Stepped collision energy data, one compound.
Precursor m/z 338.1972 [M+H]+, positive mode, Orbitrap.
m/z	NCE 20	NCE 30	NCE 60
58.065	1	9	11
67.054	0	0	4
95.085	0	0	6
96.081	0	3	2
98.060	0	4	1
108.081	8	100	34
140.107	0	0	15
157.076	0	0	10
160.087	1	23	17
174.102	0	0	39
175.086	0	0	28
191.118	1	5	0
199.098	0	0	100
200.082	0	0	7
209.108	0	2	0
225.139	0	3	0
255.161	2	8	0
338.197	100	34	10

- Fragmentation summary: 174.102 C10H12N3+; 160.087 C9H10N3+
- Elemental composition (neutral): C19H23N5O
- Canonical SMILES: CC(C)CCc1cc(=O)nc(Nc2nc(C)c3cccc(C)c3n2)[nH]1
